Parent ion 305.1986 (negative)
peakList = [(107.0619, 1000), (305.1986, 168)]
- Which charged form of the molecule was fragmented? [M-H]-
- Candidate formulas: C16H26N4O2 (+1.0 ppm), C16H34OS2 (+2.5 ppm), C15H31ClN2O2 (-5.0 ppm), C14H25F3N4 (+9.0 ppm); 12 CHNOPSFCl formulas within 10 ppm
- State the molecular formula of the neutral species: C16H26N4O2
- Assign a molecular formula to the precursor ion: C16H25N4O2-
- What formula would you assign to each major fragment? 107.0619 C6H7N2-
- Name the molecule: 3-[3-(2,6-dimethylmorpholin-4-yl)propyl]-1-(3-methylpyridin-4-yl)urea
- Predicted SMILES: c1(C)cnccc1NC(=O)NCCCN1CC(C)OC(C)C1
- Instrument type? Bruker timsTOF Pro 2
- Which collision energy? 20 eV
- CCS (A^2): 180.2
